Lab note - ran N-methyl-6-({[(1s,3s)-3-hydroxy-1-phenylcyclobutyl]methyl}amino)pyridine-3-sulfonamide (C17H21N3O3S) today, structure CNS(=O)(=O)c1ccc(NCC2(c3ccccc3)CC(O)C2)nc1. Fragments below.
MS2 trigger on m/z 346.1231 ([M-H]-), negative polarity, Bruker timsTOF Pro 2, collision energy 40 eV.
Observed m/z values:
93.046 (88)  93.996 (16)  129.071 (26)  134.073 (71)  156.000 (26)  169.009 (16)  186.035 (100)  198.034 (80)
